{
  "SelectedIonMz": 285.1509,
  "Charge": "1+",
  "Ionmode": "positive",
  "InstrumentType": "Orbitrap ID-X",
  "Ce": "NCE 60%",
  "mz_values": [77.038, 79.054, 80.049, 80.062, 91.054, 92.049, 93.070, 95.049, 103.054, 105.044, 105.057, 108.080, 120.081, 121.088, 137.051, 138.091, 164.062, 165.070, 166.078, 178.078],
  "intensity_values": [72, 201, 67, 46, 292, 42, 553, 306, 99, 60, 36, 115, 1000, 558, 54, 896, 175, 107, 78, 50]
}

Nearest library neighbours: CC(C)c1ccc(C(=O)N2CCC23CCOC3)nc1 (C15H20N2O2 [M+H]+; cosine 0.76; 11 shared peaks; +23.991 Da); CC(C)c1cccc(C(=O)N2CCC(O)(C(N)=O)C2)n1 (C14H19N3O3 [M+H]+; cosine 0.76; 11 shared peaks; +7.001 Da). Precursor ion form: [M+H]+. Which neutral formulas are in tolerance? C12H22F2O5 (+0.3 ppm), C16H17FN4 (-0.4 ppm), C8H21FN6O2S (+1.9 ppm), C15H21FO4 (+4.4 ppm); 10 CHNOPSFCl formulas within 5 ppm. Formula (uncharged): C16H17FN4. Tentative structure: Cc1ccc(CNc2nc3ccc(F)cc3n2C)nc1C.
